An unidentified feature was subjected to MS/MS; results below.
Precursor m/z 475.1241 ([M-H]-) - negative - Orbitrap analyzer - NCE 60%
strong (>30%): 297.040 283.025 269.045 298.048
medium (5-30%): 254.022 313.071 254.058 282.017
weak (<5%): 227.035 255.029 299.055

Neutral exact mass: 476.1319. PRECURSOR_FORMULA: C23H23O11-. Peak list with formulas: 313.071 C17H13O6-, 298.048 C16H10O6-, 297.040 C16H9O6-, 269.045 C15H9O5-, 254.058 C15H10O4-. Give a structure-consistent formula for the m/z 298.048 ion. C16H10O6-. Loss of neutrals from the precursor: C6H10O5 (an anhydrohexose) to 313.071. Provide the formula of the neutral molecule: C23H24O11. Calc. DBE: 12. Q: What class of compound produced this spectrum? Phenylpropanoids and polyketides / Flavonoids. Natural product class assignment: Shikimates and Phenylpropanoids > Flavonoids. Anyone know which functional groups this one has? phenol; alcohol; methoxy; glycoside; benzene ring. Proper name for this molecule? linaroside. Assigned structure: COc1ccc(-c2cc(=O)c3c(O)c(OC)c(OC4OC(CO)C(O)C(O)C4O)cc3o2)cc1.
